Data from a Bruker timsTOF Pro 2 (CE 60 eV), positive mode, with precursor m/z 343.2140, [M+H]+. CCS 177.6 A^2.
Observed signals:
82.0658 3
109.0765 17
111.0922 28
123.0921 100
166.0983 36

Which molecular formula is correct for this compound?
C19H26N4O2
Structure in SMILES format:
Cc1nn(C)c(C)c1CNC(=O)N1CCOC(C)(c2ccccc2)C1
